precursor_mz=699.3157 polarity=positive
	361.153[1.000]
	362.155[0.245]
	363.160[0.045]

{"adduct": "[2M+Na]+", "formula": "C20H22N2O3", "instrument": "Bruker timsTOF Pro 2", "collision_energy": "40 eV", "ccs": "266.3"}
